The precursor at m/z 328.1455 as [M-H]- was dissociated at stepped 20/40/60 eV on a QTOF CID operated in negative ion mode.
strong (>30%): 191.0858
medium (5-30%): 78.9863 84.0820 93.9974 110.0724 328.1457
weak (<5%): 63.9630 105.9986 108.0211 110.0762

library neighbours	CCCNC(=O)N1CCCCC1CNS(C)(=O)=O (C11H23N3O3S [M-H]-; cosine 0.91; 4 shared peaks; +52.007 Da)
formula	C13H23N5O3S
fragments	191.0858 C7H15N2O2S-; 93.9974 CH4NO2S-; 78.9863 CH3O2S-
groups	sulfonamide; urea; piperidine; pyrazole
smiles	CCn1cc(NC(=O)N(C)C2CCN(S(C)(=O)=O)CC2)cn1
